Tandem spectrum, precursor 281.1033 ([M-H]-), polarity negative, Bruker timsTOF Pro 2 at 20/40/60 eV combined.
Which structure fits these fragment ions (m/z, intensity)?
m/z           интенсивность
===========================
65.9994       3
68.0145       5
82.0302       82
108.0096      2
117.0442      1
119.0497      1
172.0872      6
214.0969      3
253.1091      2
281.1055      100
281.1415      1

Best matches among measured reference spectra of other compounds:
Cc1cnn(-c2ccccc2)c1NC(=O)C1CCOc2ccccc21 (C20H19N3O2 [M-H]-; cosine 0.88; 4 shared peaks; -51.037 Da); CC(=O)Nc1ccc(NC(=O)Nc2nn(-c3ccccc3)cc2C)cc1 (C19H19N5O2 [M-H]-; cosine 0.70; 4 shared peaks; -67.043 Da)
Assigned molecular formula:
C15H14N4O2
Please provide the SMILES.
Cc1cnn(-c2ccccc2)c1NC(=O)Cc1ccon1
